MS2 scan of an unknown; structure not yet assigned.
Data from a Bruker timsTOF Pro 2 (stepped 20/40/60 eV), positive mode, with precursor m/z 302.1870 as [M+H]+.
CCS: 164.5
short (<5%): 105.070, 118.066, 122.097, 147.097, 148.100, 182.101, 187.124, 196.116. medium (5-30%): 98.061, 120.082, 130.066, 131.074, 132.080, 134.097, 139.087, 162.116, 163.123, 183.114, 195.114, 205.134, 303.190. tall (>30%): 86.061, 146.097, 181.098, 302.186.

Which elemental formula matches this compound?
C17H23N3O2
SMILES:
CN1CCN(C(=O)CC2CCCC(=O)N2)Cc2ccccc21
What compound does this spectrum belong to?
6-[2-(1-methyl-2,3,4,5-tetrahydro-1H-1,4-benzodiazepin-4-yl)-2-oxoethyl]piperidin-2-one
